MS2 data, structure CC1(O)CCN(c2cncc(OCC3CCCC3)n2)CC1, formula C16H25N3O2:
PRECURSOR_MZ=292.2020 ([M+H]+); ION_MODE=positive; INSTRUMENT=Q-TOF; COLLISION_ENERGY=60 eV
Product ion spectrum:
67.029: 6
69.045: 8
79.054: 3
80.049: 2
94.040: 5
94.065: 2
95.024: 17
96.056: 25
96.081: 4
97.040: 5
106.040: 2
123.055: 2
124.051: 100
163.087: 2
192.114: 3
210.124: 3
CCS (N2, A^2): 179.5
